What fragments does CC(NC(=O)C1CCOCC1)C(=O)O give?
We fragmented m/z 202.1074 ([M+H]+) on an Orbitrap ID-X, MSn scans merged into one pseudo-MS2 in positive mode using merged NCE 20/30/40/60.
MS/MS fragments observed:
43.018 ... 170
44.049 ... 181
55.054 ... 201
57.070 ... 217
67.054 ... 333
85.064 ... 999
90.055 ... 389
202.107 ... 157
